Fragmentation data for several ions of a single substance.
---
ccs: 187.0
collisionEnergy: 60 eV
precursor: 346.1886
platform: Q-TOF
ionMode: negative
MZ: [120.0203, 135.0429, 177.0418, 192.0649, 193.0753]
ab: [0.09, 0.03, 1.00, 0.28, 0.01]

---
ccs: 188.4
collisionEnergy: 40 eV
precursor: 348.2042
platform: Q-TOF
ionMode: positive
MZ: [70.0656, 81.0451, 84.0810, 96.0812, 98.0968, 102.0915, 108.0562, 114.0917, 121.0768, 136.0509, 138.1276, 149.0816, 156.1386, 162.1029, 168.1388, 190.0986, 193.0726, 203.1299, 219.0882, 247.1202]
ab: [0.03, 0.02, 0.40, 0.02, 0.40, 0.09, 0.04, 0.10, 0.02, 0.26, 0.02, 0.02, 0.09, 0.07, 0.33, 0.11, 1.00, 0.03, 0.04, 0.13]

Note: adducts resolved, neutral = 347.1959 from 346.1886 as [M-H]-; 347.1969 from 348.2042 as [M+H]+.
Question: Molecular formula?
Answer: C17H25N5O3
Question: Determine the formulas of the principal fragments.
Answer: from the [M-H]- precursor, 177.0418 C7H5N4O2-
Question: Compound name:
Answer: 8-{[3-(cyclopropylmethoxy)piperidin-1-yl]methyl}-1,3-dimethyl-2,3,6,9-tetrahydro-1H-purine-2,6-dione
Question: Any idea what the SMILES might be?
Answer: Cn1c(=O)c2nc(CN3CCCC(OCC4CC4)C3)[nH]c2n(C)c1=O
